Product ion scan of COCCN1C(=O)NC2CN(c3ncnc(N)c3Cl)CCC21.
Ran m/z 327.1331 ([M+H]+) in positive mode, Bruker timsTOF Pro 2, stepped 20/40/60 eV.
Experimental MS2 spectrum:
- +++ (above 30% of base peak): 209.0596, 295.1081, 327.1335
- ++ (5-30%): 151.0872, 157.0286
